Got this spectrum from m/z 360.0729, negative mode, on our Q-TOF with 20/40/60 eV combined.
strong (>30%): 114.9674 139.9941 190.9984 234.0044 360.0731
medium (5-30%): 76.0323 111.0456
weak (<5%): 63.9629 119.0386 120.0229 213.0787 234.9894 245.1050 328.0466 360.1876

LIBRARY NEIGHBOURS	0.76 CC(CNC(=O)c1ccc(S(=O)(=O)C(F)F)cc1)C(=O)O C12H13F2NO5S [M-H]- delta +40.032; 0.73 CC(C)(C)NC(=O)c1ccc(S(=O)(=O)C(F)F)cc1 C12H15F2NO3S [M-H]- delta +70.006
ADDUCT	[M-H]-
CANDIDATE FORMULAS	C15H17F2NO5S (+1.7 ppm), C11H22ClFN3O3PS (+2.7 ppm), C17H19Cl2F2NO (-2.8 ppm), C15H12FN5O5 (-5.7 ppm), C13H14ClF6N3 (+5.9 ppm); 111 CHNOPSFCl formulas within 10 ppm
FORMULA	C15H17F2NO5S
NEUTRAL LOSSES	CH4O (methanol) to 328.0466
SMILES	COC(=O)C1CCCC1NC(=O)c1ccc(S(=O)(=O)C(F)F)cc1
